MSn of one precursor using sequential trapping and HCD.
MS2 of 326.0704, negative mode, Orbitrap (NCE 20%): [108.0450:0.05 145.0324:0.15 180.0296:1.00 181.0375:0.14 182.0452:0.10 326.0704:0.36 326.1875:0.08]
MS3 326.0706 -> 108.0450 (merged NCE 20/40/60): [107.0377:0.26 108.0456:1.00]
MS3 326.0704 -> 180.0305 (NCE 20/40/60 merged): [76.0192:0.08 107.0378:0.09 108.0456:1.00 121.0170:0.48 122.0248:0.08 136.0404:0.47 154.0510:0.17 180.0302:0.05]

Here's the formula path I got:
C14H16NO6S- -(C8H10O5S)-> C6H6NO-
C14H16NO6S- -(C6H10O2S)-> C8H6NO4-
Question: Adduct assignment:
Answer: [M-H]-
Question: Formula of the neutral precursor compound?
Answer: C14H17NO6S
Question: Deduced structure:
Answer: Oc1c(NS(=O)(=O)C2=CCCCC2)cc(C(=O)O)cc1OC
